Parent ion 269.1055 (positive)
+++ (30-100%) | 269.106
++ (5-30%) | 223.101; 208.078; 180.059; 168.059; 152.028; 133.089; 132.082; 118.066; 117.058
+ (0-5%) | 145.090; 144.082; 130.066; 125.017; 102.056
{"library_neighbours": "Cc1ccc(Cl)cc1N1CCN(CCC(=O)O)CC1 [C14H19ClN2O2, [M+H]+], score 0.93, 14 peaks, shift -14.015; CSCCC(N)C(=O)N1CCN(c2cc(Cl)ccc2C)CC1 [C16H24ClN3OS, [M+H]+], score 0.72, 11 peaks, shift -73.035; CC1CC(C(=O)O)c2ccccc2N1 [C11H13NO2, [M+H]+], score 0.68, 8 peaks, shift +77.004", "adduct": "[M+H]+", "formula": "C13H17ClN2O2", "diagnostic_ions": "125.017 = chlorobenzyl", "smiles": "c1cc(C)c(N2CCN(CC(=O)O)CC2)cc1Cl", "instrument": "Bruker timsTOF Pro 2", "collision_energy": "20/40/60 eV combined", "ccs": "162.6"}
